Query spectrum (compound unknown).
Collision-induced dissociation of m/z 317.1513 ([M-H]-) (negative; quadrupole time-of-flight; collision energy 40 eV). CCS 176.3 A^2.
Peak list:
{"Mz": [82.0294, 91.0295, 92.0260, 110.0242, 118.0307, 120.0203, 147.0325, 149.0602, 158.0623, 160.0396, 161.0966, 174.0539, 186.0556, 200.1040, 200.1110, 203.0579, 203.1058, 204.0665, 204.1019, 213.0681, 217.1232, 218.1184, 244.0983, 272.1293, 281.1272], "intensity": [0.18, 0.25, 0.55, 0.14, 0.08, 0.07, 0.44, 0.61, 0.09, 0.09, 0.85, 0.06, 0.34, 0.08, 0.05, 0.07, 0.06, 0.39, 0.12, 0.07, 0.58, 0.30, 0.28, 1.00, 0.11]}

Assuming [M-H]-, what neutral mass results? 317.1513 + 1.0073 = 318.1586 Da.
The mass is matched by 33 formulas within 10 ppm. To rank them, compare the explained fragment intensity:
C17H22N2O4 +1.9 ppm, 98%
C15H19FN6O -5.8 ppm, 98%
C10H19FN8O3 +6.8 ppm, 97%
Tie-break: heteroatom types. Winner C17H22N2O4 (+1.9 ppm, RDBE 8); runner-up C15H19FN6O needs more element kinds.
Which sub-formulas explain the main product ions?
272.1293 C16H18NO3-, loss of formamide (or NH3 + CO) (CH3NO)
217.1232 C14H17O2-, loss of C3H4N2O2
204.0665 C11H10NO3-, loss of C6H11NO
161.0966 C11H13O-, loss of C6H8N2O3
149.0602 C9H9O2-, loss of C8H12N2O2
147.0325 C8H5NO2-, loss of C9H16NO2
92.0260 C6H4O-, loss of C11H17N2O3
Explained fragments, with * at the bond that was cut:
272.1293 *C1(O)CCN(C(=O)c2cccc(OC3CCCC3)c2)C1
204.0665 *Oc1cccc(C(=O)N2CCC(*)(O)C2)c1
161.0966 *c1cccc(OC2CCCC2)c1
92.0260 *Oc1cccc(*)c1
Note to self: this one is NC(=O)C1(O)CCN(C(=O)c2cccc(OC3CCCC3)c2)C1, C17H22N2O4.
